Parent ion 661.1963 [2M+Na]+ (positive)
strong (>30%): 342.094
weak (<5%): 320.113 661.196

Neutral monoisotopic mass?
319.1042
Q: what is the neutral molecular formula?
C17H18FNO2S
Instrument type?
Bruker timsTOF Pro 2
CE:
20 eV
Collision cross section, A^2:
256.3
